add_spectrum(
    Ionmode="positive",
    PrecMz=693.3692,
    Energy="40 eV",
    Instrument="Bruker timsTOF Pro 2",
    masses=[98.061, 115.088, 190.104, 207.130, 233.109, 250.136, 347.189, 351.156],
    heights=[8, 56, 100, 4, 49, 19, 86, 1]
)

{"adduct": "[2M+H]+", "formula": "C18H23FN4O2", "fragments": "250.136 C13H17FN3O+; 115.088 C5H11N2O+; 98.061 C5H8NO+", "groups": "lactam, urea, benzene ring, indole, aryl fluoride", "smiles": "CC(Cc1cn(C)c2ccc(F)cc12)NC(=O)NC1CC(=O)N(C)C1", "name": "3-[1-(5-fluoro-1-methyl-1H-indol-3-yl)propan-2-yl]-1-[(3S)-1-methyl-5-oxopyrrolidin-3-yl]urea"}
